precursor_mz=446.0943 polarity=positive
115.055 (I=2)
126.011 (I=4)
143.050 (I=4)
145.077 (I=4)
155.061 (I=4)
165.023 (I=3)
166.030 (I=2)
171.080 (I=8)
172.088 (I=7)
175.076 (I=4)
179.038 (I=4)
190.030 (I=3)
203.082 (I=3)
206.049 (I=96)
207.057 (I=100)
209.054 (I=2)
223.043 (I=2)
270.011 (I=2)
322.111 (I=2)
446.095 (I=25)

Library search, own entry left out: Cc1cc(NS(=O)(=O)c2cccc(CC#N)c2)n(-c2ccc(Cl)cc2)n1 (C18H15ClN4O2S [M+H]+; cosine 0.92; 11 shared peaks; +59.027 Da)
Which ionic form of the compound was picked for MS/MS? [M+H]+
Candidate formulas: C20H12FN9OS (+0.2 ppm), C21H20ClN3O4S (+1.6 ppm), C16H20F4NO7P (-9.7 ppm); 310 CHNOPSFCl formulas within 10 ppm
Anyone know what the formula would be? C21H20ClN3O4S
Formula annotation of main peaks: 175.076 C11H11O2+; 172.088 C10H10N3+; 143.050 C10H7O+
Structure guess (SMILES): O=S(=O)(Nc1cc(C)nn1-c1ccc(Cl)cc1)c1ccc(C2(C(=O)OC)CC2)cc1
Proposed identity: methyl 1-(4-{[1-(4-chlorophenyl)-3-methyl-1H-pyrazol-5-yl]sulfamoyl}phenyl)cyclopropane-1-carboxylate
Instrument: Bruker timsTOF Pro 2
Energy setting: 40 eV
Collision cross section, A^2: 201.2
